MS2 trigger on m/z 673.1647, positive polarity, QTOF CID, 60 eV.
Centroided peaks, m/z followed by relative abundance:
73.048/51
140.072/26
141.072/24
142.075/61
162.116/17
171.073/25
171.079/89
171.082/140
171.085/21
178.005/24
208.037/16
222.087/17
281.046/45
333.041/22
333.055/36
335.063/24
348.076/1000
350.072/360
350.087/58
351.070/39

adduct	[2M+Na]+
formula	C19H16ClNO2
smiles	COc1ccc2ccccc2c1CNC(=O)c1ccccc1Cl
